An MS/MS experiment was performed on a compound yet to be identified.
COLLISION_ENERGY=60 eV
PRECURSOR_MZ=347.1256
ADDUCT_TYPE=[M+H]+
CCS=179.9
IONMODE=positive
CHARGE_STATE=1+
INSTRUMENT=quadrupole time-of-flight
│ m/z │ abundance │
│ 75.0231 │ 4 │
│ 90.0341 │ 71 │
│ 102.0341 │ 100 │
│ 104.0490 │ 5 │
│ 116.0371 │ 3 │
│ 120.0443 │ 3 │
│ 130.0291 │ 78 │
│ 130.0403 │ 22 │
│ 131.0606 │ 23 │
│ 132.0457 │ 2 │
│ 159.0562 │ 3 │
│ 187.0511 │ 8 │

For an [M+H]+ ion, the uncharged species has mass 347.1256 - 1.0073 = 346.1183 Da.
Formula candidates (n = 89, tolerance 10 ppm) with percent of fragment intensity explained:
C18H14N6O2 +1.4 ppm, 99%
C15H15FN6O3 -1.9 ppm, 100%
C17H19ClN4O2 -3.8 ppm, 100%
No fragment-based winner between C18H14N6O2 and C15H15FN6O3; C18H14N6O2 is assigned (+1.4 ppm, RDBE 15).
Major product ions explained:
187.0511 C10H7N2O2+, loss of C8H8N4
131.0606 C8H7N2+, loss of C10H8N4O2
130.0291 C8H4NO+, loss of C10H11N5O
104.0490 C7H6N+, loss of C11H9N5O2
102.0341 C7H4N+, loss of C11H11N5O2
90.0341 C6H4N+, loss of C12H11N5O2
75.0231 C6H3+, loss of C12H12N6O2
Substructures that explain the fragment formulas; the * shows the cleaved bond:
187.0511 *C(=O)c1ccccc1-c1nc(C)no1
90.0341 *Nc1cccc(*)c1
Identified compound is 2-(3-methyl-1,2,4-oxadiazol-5-yl)-N-[3-(4H-1,2,4-triazol-3-yl)phenyl]benzamide; C18H14N6O2; Cc1noc(-c2ccccc2C(=O)Nc2cccc(-c3nnc[nH]3)c2)n1
